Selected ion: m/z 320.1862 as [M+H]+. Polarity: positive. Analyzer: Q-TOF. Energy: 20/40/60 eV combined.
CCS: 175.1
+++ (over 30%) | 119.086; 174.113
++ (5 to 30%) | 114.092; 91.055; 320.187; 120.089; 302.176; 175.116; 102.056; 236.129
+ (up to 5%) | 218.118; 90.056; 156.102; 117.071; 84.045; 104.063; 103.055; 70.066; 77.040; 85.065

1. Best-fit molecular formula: C18H25NO4
2. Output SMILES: Cc1ccc(C)c(CC(=O)N(CCC(=O)O)C2CCOCC2)c1
3. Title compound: 3-[2-(2,5-dimethylphenyl)-N-(oxan-4-yl)acetamido]propanoic acid
